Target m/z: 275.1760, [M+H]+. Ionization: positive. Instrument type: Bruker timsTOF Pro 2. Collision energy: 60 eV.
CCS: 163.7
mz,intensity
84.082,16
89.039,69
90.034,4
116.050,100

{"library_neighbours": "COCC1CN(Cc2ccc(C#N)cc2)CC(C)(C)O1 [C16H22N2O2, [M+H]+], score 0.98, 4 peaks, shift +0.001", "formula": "C16H22N2O2", "precursor_ion": "C16H23N2O2+", "fragments": "116.050 C8H6N+, 89.039 C7H5+, 84.082 C5H10N+", "groups": "methoxy, tertiary amine, nitrile, benzene ring, morpholine", "smiles": "COCC1CN(Cc2ccccc2C#N)CC(C)(C)O1"}
